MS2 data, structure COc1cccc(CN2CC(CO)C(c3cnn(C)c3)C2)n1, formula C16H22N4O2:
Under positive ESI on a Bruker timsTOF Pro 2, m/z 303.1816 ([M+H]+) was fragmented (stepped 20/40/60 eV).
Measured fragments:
mz <- c(77.0395, 79.0426, 79.0551, 92.0501, 94.0657, 95.0609, 107.0372, 121.0766, 122.0606, 123.0684, 135.0924, 151.0873, 194.1297, 303.1827)
intensity <- c(7, 4, 3, 3, 5, 6, 4, 3, 42, 6, 3, 22, 2, 100)
assignment <- c("C6H5+", "C5H5N+", NA, "C6H6N+", "C6H8N+", "C5H7N2+", NA, "C7H9N2+", "C7H8NO+", NA, "C8H11N2+", "C8H11N2O+", "C10H16N3O+", "C16H23N4O2+")
